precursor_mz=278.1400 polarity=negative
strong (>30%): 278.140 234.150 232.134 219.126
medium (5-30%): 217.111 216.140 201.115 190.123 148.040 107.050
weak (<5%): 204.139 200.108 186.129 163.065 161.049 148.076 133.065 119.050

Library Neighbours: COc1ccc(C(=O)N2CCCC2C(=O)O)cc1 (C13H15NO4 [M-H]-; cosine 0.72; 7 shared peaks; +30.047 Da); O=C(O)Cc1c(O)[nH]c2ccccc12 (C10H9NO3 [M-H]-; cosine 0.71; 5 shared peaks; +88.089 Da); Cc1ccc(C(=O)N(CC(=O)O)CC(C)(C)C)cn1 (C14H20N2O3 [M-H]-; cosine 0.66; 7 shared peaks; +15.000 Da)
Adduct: [M-H]-
Neutral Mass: 279.1471
Candidate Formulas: C15H21NO4 (+0.8 ppm), C16H17N5 (-4.0 ppm), C8H18FN7O3 (+6.3 ppm), C13H26FNS2 (-6.4 ppm), C13H20F3NO2 (+9.5 ppm); 13 CHNOPSFCl formulas within 10 ppm
Formula: C15H21NO4
Fragments: 234.150 C14H20NO2-, 232.134 C14H18NO2-, 219.126 C13H17NO2-, 217.111 C13H15NO2-, 216.140 C14H18NO-, 190.123 C12H16NO-, 148.040 C8H6NO2-, 107.050 C7H7O-
Smiles: COc1ccc(C(=O)N(CC(=O)O)CC(C)(C)C)cc1
Instrument: Bruker timsTOF Pro 2
Collision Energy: 20 eV
Ccs: 172.7
